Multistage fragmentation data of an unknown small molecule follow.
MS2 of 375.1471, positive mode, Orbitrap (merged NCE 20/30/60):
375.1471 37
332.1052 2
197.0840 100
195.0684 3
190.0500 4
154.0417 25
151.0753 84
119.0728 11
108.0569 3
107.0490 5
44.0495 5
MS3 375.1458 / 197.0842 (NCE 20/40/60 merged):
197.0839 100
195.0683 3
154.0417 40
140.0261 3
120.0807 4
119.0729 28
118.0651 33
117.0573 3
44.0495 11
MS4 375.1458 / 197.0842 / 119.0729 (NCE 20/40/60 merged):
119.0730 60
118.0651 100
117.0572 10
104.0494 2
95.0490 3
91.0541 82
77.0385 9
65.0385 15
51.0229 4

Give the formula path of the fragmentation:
C20H24ClN2O3+, minus C10H10O3 gives C10H14ClN2+, minus C2H5ClN gives C8H9N+
ADDUCT	[M+H]+
FORMULA	C20H23ClN2O3
SMILES	COc1ccc(CC(=O)N2CCN(c3ccc(Cl)cc3)CC2)cc1OC
NAME	1-[4-(4-chlorophenyl)piperazin-1-yl]-2-(3,4-dimethoxyphenyl)ethanone
